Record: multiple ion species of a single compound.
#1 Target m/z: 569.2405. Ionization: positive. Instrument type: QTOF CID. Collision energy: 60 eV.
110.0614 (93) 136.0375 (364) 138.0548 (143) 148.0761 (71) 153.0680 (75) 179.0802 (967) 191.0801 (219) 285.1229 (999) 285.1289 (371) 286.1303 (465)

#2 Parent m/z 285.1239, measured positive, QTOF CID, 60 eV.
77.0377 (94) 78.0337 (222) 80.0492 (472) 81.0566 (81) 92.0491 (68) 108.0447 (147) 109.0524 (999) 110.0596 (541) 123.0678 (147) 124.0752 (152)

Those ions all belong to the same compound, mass 284.1166 from 569.2405 as [2M+H]+, 284.1166 from 285.1239 as [M+H]+.
Q: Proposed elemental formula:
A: C16H16N2O3
Q: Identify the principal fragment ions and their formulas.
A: from the [2M+H]+ precursor, 285.1229 C16H17N2O3+; 191.0801 C10H11N2O2+; 179.0802 C9H11N2O2+; 138.0548 C7H8NO2+; 136.0375 C7H6NO2+
Q: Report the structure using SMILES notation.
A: Cn1ccc(C(=O)N2CCOc3ccccc3C2)cc1=O
